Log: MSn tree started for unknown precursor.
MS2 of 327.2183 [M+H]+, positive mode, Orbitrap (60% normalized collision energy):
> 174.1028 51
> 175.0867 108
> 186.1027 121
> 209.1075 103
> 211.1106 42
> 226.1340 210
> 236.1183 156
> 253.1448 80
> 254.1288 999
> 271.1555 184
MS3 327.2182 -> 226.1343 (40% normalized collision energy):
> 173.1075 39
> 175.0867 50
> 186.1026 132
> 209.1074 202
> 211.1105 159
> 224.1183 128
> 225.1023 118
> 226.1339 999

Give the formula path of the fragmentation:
C19H27N4O+ -(C5H11NO)-> C14H16N3+
Proposed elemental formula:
C19H26N4O
Elucidated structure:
C1CN(c2ccc3c(C)cc(C)nc3n2)CC1C(=O)NC(C)(C)C
